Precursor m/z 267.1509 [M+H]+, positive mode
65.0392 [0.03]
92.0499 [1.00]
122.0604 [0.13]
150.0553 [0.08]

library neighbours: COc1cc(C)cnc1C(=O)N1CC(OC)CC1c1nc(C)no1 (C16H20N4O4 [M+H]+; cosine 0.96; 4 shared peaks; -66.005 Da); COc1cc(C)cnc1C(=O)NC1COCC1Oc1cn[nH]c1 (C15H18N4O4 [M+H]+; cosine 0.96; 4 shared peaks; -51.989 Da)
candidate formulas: C7H19FN8S (-0.4 ppm), C16H23ClO (-0.4 ppm), C14H19FN2O2 (+2.1 ppm); 12 CHNOPSFCl formulas within 10 ppm
formula: C14H19FN2O2
smiles: COc1cc(C)cnc1C(=O)N1CCCC(C)(F)C1
instrument: Bruker timsTOF Pro 2
collision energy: 40 eV
